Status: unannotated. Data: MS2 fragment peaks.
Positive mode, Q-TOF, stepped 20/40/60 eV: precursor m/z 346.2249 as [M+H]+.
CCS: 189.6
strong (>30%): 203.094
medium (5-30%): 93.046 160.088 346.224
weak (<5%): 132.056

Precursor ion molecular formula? C18H28N5O2+. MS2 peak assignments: 203.094 C10H11N4O+; 160.088 C9H10N3+; 93.046 C5H5N2+. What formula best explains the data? C18H27N5O2. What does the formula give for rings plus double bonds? 8. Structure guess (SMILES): CC1(C)CN(C(=O)NCCCc2nnc3ccccn23)CC(C)(C)O1.
